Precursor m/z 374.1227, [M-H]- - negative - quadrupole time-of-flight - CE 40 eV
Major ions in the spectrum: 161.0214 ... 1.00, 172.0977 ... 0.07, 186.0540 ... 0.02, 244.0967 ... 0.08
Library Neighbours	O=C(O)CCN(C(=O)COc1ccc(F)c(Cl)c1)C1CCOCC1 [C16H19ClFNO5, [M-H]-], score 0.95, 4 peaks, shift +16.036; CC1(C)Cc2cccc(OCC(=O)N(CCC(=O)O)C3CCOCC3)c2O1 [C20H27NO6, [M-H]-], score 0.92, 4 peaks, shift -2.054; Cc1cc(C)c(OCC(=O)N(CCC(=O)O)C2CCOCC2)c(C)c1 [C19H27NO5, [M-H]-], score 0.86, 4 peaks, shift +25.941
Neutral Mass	375.1294
Candidate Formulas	C17H20F3NO5 (+1.7 ppm), C14H21N3O9 (+5.9 ppm), C10H21Cl2F2N9 (+9.3 ppm); 96 CHNOPSFCl formulas within 10 ppm
Formula	C17H20F3NO5
Precursor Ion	C17H19F3NO5-
Fragments	244.0967 C14H14NO3-; 172.0977 C8H14NO3-
Groups	carboxylic acid; amide; benzene ring; trifluoromethyl
Smiles	O=C(O)CCN(C(=O)COc1cccc(C(F)(F)F)c1)C1CCOCC1
